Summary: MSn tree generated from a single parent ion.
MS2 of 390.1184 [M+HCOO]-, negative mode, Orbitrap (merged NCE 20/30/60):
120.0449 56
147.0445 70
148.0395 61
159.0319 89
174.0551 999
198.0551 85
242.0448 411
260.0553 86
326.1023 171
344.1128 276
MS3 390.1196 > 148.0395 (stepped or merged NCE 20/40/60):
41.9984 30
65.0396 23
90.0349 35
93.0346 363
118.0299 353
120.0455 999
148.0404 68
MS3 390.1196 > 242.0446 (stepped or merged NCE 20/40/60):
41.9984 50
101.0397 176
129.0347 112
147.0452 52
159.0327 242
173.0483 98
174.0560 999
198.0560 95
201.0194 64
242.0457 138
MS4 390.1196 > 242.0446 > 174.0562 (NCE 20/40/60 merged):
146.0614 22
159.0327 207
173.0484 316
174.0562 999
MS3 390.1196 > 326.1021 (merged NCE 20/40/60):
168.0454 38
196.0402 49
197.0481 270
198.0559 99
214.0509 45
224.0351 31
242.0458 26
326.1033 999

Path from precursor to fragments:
C19H20NO8- -(C11H14O6)-> C8H6NO2-
C19H20NO8- -(C6H12O4)-> C13H8NO4- -(C3O2)-> C10H8NO2-
C19H20NO8- -(CH4O3)-> C18H16NO5-
{"formula": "C18H19NO6", "smiles": "C1(C)=C(C(=O)OCC2CCCO2)C2(O)C(=O)c3ccccc3C2(O)N1"}
